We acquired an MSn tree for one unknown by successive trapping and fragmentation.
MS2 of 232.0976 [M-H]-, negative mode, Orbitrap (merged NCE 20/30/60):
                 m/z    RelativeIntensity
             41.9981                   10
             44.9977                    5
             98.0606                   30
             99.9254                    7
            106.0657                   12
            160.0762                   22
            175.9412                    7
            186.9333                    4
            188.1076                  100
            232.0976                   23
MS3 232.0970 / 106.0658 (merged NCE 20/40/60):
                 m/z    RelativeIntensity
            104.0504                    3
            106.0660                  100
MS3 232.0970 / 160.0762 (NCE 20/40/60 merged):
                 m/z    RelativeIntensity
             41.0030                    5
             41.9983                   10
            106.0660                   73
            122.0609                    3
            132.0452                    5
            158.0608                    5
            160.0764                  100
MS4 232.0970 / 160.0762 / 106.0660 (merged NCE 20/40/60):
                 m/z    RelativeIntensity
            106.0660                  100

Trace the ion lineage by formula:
C13H14NO3-, minus C6H6O3 gives C7H8N-
C13H14NO3-, minus C3H4O2 gives C10H10NO-, minus C3H2O gives C7H8N-
Question: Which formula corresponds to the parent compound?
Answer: C13H15NO3
Question: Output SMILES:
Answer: Cc1ccc(NC(=O)C2CCC2)cc1C(=O)O
